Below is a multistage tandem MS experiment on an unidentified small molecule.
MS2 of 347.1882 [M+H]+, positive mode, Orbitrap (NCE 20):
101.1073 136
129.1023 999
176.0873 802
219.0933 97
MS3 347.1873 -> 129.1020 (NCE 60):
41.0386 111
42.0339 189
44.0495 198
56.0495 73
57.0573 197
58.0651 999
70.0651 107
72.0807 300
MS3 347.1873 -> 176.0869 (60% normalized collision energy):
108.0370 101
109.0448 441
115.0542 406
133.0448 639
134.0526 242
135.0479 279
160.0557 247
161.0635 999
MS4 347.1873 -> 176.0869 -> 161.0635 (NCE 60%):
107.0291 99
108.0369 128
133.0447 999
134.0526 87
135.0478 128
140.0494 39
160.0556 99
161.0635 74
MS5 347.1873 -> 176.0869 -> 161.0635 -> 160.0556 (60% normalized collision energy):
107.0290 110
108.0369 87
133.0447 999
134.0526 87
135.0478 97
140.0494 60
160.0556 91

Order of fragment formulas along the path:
C18H24FN4O2+ -(C12H11FN2O)-> C6H13N2O+
C18H24FN4O2+ -(C7H13N3O2)-> C11H11FN+ -(CH3)-> C10H8FN+ -(H)-> C10H7FN+
State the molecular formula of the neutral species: C18H23FN4O2
Which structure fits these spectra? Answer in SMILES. CC1CN(C(=O)NCCc2cn(C)c3cc(F)ccc23)CC(=O)N1C
